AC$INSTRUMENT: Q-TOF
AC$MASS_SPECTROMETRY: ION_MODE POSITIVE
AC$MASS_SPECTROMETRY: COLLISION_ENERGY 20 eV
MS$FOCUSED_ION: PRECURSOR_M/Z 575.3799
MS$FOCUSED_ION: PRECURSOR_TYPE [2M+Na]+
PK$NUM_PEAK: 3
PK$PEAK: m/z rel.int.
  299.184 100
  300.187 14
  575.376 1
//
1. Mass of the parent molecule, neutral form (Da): 276.1950
2. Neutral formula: C15H24N4O
3. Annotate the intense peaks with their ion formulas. 299.184 C15H24N4NaO+
